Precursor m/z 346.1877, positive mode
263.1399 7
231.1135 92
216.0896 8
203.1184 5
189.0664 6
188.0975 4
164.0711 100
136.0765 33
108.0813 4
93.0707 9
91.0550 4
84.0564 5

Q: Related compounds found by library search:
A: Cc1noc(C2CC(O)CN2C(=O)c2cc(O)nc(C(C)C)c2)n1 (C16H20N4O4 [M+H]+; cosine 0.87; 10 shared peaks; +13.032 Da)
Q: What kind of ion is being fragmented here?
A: [M+H]+
Q: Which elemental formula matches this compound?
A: C17H23N5O3
Q: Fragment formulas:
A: 231.1135 C13H15N2O2+, 164.0711 C9H10NO2+, 136.0765 C8H10NO+
Q: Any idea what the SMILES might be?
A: COC1CC(c2nncn2C)N(C(=O)c2cc(O)nc(C(C)C)c2)C1
Q: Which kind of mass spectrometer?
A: Bruker timsTOF Pro 2
Q: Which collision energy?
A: 40 eV
Q: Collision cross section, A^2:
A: 191.7
